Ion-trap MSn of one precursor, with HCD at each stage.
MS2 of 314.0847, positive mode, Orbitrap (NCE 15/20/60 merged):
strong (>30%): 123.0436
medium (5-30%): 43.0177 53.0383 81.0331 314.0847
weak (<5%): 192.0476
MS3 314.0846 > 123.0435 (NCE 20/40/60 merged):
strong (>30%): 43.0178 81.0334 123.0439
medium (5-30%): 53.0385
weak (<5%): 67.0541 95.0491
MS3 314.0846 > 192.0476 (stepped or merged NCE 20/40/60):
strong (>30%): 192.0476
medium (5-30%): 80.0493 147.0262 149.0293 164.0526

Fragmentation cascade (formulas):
C17H16NO3S+ -(C10H9NOS)-> C7H7O2+
C17H16NO3S+ -(C7H6O2)-> C10H10NOS+
{"adduct": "[M+H-H2O]+", "formula": "C17H17NO4S", "smiles": "Cc1cc(C(=O)NCC(O)(c2ccoc2)c2cccs2)c(C)o1"}
